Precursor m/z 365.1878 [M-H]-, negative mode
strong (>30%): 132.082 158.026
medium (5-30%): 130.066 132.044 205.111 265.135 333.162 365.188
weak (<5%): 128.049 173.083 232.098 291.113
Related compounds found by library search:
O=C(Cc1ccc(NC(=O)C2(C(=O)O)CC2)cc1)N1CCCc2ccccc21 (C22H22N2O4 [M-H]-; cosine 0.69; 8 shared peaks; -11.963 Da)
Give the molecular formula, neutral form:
C22H26N2O3
What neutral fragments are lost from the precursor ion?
CH4O (methanol) to 333.162
Best-matching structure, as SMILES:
COC(C)CC(=O)Nc1ccc(CC(=O)N2CCCc3ccccc32)cc1
Which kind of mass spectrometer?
Bruker timsTOF Pro 2
Which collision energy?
40 eV
CCS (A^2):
194.1
